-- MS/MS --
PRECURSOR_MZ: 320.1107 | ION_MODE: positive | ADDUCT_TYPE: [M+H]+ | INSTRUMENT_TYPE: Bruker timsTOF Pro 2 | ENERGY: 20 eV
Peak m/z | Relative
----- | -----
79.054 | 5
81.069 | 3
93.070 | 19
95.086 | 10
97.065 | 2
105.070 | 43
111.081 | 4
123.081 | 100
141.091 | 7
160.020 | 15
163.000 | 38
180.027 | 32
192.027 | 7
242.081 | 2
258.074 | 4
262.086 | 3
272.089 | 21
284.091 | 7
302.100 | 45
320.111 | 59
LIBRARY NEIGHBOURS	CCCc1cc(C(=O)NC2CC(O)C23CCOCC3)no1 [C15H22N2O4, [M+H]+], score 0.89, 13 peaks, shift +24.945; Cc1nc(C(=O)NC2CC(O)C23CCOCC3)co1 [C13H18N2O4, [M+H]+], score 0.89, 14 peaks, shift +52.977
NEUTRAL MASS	319.1031
FORMULA	C14H16F3NO4
FRAGMENTS	302.100 C14H15F3NO3+, 180.027 C6H5F3NO2+, 163.000 C6H2F3O2+, 123.081 C8H11O+, 105.070 C8H9+
NEUTRAL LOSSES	H2O (water) to 302.100
SMILES	C1C(O)C2(CCOCC2)C1NC(=O)c1ccoc1C(F)(F)F
